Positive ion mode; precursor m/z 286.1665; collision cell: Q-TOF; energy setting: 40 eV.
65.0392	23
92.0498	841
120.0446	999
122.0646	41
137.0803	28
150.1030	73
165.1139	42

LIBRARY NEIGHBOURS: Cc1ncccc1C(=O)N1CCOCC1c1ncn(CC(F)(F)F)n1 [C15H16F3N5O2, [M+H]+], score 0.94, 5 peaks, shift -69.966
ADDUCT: [M+H]+
FORMULA: C15H19N5O
GROUPS: amide, pyridine, piperidine
SMILES: Cc1ccc(C(=O)N2CCCCC2c2n[nH]c(C)n2)cn1
